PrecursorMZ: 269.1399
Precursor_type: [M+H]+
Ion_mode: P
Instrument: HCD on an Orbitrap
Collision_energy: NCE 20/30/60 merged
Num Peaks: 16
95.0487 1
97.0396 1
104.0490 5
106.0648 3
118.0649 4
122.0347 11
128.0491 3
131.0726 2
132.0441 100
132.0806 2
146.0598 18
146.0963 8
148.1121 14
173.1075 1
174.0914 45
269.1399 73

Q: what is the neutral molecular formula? C15H16N4O. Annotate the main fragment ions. 174.0914 C11H12NO+, 148.1121 C10H14N+, 146.0963 C10H12N+, 146.0598 C9H8NO+, 132.0441 C8H6NO+, 122.0347 C5H4N3O+, 118.0649 C8H8N+, 104.0490 C7H6N+. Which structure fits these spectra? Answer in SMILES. O=C(Nc1cccnn1)N1CCCCc2ccccc21.
